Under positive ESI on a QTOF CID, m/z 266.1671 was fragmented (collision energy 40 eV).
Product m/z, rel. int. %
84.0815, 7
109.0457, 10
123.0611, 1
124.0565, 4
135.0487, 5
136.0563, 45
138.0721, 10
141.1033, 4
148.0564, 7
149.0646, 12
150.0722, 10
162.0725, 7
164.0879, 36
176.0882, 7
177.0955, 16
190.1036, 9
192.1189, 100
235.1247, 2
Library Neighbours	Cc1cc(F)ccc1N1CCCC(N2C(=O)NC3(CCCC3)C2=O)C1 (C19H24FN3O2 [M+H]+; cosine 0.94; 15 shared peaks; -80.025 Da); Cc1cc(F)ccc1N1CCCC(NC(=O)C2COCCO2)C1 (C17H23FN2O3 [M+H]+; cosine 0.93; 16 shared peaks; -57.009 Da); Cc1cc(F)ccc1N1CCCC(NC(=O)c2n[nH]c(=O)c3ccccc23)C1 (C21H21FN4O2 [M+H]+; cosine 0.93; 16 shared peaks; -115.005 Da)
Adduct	[M+H]+
Neutral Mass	265.1590
Candidate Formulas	C14H20FN3O (+3.0 ppm), C17H19N3 (+7.3 ppm), C7H17F2N9 (+8.8 ppm), C9H23N5O2S (+9.7 ppm), C11H24FN3OS (-9.8 ppm); 10 CHNOPSFCl formulas within 10 ppm
Formula	C14H20FN3O
Smiles	CNC(=O)NC1CCCN(c2ccc(F)cc2C)C1
Name	1-[1-(4-fluoro-2-methylphenyl)piperidin-3-yl]-3-methylurea
